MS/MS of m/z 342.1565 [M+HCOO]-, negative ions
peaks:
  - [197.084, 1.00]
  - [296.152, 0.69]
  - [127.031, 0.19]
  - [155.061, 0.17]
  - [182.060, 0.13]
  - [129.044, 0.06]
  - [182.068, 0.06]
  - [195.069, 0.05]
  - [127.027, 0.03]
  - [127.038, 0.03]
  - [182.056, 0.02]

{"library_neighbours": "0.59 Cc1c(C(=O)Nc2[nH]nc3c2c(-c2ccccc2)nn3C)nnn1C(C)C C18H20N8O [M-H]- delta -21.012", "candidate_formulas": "C16H19N5O (-2.2 ppm), C13H28FNOS2 (-4.5 ppm), C9H24N5O4P (+5.7 ppm), C13H20FN5O2 (-6.1 ppm); 18 CHNOPSFCl formulas within 10 ppm", "formula": "C16H19N5O", "fragments": "296.152 C16H18N5O-, 197.084 C11H9N4-, 195.069 C11H7N4-, 155.061 C10H7N2-", "neutral_losses": "CH2O2 (formic acid from the adduct) to 296.152", "smiles": "Cc1nnc(-c2cccc(C#N)c2)n1CC(=O)NCC(C)C", "name": "2-[3-(3-cyanophenyl)-5-methyl-4H-1,2,4-triazol-4-yl]-N-(2-methylpropyl)acetamide", "instrument": "Bruker timsTOF Pro 2", "collision_energy": "20/40/60 eV combined", "ccs": "190.4"}
